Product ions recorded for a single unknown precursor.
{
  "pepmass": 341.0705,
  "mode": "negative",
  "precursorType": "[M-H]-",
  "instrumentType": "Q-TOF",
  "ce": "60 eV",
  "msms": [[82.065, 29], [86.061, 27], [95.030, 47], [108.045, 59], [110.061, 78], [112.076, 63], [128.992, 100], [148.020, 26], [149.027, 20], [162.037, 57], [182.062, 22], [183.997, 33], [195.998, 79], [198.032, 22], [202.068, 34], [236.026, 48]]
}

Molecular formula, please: C15H16ClFN2O4. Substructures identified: carboxylic acid; amide; benzene ring; piperidine; aryl fluoride; aryl chloride. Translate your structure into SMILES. CNC(=O)C1CCC(C(=O)O)N(C(=O)c2ccc(F)c(Cl)c2)C1. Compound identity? (2S,5S)-1-(3-chloro-4-fluorobenzoyl)-5-(methylcarbamoyl)piperidine-2-carboxylic acid.
